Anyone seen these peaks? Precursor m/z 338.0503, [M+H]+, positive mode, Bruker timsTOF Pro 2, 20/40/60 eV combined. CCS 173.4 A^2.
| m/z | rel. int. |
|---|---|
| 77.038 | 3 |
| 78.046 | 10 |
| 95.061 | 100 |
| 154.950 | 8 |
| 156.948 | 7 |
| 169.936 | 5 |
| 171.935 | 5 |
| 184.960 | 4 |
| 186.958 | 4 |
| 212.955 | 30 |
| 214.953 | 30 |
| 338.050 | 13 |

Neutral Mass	337.0426
Fragments	212.955 C8H6BrO2+, 184.960 C7H6BrO+, 154.950 C6H4Br+, 95.061 C5H7N2+, 78.046 C6H6+
Formula	C14H16BrN3O2
Groups	amide; methoxy; benzene ring; imidazole; aryl bromide
Smiles	COc1ccc(C(=O)N(C)Cc2nccn2C)cc1Br
